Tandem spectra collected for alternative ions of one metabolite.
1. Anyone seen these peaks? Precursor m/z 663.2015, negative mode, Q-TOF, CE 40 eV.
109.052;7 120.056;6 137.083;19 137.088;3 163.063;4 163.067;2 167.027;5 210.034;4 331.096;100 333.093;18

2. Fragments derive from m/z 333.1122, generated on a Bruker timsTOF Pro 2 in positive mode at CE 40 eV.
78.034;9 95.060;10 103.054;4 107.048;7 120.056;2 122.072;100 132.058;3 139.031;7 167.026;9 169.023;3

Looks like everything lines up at 332.1044 from 663.2015 as [2M-H]-, 332.1049 from 333.1122 as [M+H]+ neutral.
Q: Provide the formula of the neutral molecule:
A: C16H17ClN4O2
Q: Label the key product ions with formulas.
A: from the [M+H]+ precursor, 167.026 C9H8ClO+, 139.031 C8H8Cl+, 122.072 C6H8N3+, 107.048 C7H7O+, 78.034 C5H4N+
Q: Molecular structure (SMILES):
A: O=C(NC1(c2nnc[nH]2)CCC1)C1COc2ccc(Cl)cc2C1
Q: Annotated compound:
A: 6-chloro-N-[1-(4H-1,2,4-triazol-3-yl)cyclobutyl]-3,4-dihydro-2H-1-benzopyran-3-carboxamide
